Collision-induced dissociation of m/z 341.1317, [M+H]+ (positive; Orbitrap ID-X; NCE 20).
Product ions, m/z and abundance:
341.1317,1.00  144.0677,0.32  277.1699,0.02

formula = C19H20N2O2S
precursor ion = C19H21N2O2S+
fragments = 144.0677 C9H8N2+
groups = sulfonamide, benzene ring, pyridine
name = 2,3,5,6-tetramethyl-N-(quinolin-3-yl)benzene-1-sulfonamide
smiles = Cc1cc(C)c(C)c(S(=O)(=O)Nc2cnc3ccccc3c2)c1C
